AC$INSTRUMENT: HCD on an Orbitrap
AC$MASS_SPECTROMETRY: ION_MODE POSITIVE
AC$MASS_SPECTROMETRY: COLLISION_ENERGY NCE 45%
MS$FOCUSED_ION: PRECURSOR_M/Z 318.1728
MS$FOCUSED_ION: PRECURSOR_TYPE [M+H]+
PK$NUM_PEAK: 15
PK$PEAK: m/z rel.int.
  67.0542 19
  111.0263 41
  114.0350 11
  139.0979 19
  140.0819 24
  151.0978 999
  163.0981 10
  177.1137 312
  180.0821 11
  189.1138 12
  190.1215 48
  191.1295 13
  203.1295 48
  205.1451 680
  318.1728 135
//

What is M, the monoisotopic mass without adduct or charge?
317.1652
What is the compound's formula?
C16H20FN5O
Key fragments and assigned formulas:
205.1451 C11H17N4+, 177.1137 C9H13N4+, 151.0978 C7H11N4+
Which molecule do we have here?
2-(3-{[(5-fluoropyridin-2-yl)oxy]methyl}pyrrolidin-1-yl)-N,N-dimethylpyrimidin-4-amine
Give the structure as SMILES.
CN(C)c1ccnc(N2CCC(COc3ccc(F)cn3)C2)n1
